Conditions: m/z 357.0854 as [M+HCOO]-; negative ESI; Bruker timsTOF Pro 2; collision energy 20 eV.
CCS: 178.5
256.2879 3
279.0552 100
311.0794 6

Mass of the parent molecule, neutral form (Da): 312.0877. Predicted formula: C14H17ClN2O4. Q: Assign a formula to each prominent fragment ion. 311.0794 C14H16ClN2O4-, 279.0552 C13H12ClN2O3-. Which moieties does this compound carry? amide, methoxy, benzene ring, pyrrolidine, aryl chloride. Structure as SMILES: COc1cc(C(=O)N2CC(OC)CC2C(N)=O)ccc1Cl.
